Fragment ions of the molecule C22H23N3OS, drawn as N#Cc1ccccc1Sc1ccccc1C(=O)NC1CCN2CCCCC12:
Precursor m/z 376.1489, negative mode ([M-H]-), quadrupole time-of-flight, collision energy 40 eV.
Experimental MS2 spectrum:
mz,intensity,formula
102.035,16,C7H4N-
117.044,26,
118.030,100,C7H4NO-
240.152,84,
Ion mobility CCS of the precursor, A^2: 187.2
